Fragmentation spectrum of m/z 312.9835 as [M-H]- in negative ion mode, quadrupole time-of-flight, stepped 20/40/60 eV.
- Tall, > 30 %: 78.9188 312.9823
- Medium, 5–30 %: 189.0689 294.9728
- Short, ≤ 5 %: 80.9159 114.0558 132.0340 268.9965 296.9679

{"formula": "C11H11BrN2O4", "fragments": "294.9728 C11H8BrN2O3-, 189.0689 C10H9N2O2-, 114.0558 C5H8NO2-, 78.9188 Br-", "diagnostic_ions": "78.9188 = bromide", "name": "2-[1-(5-bromo-6-oxo-1,6-dihydropyridin-3-yl)-N-cyclopropylformamido]acetic acid", "smiles": "Brc1cc(C(=O)N(CC(=O)O)C2CC2)c[nH]c1=O"}
